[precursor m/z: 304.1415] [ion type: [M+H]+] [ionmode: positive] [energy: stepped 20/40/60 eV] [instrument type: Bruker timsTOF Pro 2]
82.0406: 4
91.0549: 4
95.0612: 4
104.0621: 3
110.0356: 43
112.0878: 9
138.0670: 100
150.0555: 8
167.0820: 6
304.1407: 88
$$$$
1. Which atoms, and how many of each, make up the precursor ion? C14H18N5O3+
2. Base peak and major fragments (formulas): 167.0820 C8H11N2O2+; 150.0555 C8H8NO2+; 138.0670 C6H8N3O+; 112.0878 C5H10N3+; 110.0356 C4H4N3O+; 95.0612 C5H7N2+; 91.0549 C7H7+; 82.0406 C3H4N3+
3. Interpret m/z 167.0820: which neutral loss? C6H7N3O
4. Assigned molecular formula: C14H17N5O3
5. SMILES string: CCn1cc(NC(=O)NCCc2ccc([N+](=O)[O-])cc2)cn1
